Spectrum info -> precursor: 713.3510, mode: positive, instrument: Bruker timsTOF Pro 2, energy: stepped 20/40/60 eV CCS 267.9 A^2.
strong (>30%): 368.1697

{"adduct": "[2M+Na]+", "neutral_mass": "345.1801", "formula": "C17H23N5O3", "rdbe": "9"}
